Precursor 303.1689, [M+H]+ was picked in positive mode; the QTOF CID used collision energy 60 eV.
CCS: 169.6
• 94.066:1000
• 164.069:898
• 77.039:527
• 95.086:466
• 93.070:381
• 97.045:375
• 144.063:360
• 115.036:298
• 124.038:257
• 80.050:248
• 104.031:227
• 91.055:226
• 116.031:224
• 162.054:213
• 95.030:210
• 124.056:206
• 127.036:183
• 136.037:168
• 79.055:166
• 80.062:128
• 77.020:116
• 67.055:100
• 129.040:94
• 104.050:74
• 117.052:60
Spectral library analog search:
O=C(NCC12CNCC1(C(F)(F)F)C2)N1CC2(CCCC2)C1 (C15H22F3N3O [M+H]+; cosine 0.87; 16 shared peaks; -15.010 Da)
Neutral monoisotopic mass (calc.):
302.1606
Candidate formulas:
C10H19FN8O2 (+0.4 ppm), C15H21F3N2O (+3.4 ppm), C18H20F2N2 (+7.2 ppm), C8H18F4N8 (+8.5 ppm), C12H22N4O5 (+8.6 ppm); 22 CHNOPSFCl formulas within 10 ppm
Anyone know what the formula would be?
C15H21F3N2O
Annotate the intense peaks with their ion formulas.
164.069 C7H9F3N+; 162.054 C7H7F3N+; 124.038 C4H5F3N+; 116.031 C5H4F2N+; 104.031 C4H4F2N+; 95.086 C7H11+; 93.070 C7H9+; 80.050 C5H6N+
Canonical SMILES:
O=C(NCC12CNCC1(C(F)(F)F)C2)C1CC2(CCC2)C1
